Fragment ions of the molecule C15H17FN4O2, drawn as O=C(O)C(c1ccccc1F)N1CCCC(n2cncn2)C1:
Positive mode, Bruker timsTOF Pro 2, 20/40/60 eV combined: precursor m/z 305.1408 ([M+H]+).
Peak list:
77.039 (13), 84.081 (31, C5H10N+), 95.030 (3, C6H4F+), 97.045 (41, C6H6F+), 105.034 (3, C7H5O+), 109.045 (3, C7H6F+), 125.040 (39, C7H6FO+), 133.029 (3, C8H5O2+), 153.035 (17, C8H6FO2+), 153.114 (4, C7H13N4+), 182.062 (3, C9H9FNO2+), 190.103 (6, C12H13FN+), 236.109 (100, C13H15FNO2+), 259.136 (4, C14H16FN4+), 305.141 (27, C15H18FN4O2+)
Collision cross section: 168.1
